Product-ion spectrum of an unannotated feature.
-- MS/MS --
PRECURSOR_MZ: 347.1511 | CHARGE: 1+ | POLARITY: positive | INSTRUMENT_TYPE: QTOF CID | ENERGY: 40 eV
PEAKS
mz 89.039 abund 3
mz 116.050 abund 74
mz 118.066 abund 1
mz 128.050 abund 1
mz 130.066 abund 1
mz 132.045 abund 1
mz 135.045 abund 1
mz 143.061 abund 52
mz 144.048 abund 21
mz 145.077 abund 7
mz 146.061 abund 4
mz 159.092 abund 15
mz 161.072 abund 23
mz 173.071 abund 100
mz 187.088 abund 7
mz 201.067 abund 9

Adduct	[M+H]+
Formula	C20H18N4O2
Smiles	Cc1cccc2c(=O)n(CC(=O)N(C)Cc3cccc(C#N)c3)cnc12
